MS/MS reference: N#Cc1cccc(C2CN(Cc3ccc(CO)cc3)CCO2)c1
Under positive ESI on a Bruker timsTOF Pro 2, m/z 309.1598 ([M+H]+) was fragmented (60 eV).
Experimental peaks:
mz 77.039 abund 100
mz 79.055 abund 3
mz 91.055 abund 76
mz 93.070 abund 24
mz 103.055 abund 4
mz 121.065 abund 5
